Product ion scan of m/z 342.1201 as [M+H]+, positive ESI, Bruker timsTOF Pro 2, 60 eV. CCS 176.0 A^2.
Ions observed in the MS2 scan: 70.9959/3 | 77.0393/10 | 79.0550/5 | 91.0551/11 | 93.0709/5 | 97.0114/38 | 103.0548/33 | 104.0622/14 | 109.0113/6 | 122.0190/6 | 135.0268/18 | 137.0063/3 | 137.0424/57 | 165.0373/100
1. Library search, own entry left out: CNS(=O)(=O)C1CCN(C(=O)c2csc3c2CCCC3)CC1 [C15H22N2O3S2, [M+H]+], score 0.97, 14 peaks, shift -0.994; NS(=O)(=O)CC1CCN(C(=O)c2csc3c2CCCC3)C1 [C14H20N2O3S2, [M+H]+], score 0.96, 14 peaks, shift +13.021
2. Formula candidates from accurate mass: C16H23NO3S2 (+2.6 ppm), C15H20ClN3O4 (-4.1 ppm), C8H20Cl2F3N7 (+5.5 ppm); 61 CHNOPSFCl formulas within 10 ppm
3. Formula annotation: C16H23NO3S2
4. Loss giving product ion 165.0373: C7H15NO2S
5. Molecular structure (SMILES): C1CCC(CS(C)(=O)=O)N(C(=O)c2csc3c2CCCC3)C1
6. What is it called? 2-(methanesulfonylmethyl)-1-(4,5,6,7-tetrahydro-1-benzothiophene-3-carbonyl)piperidine
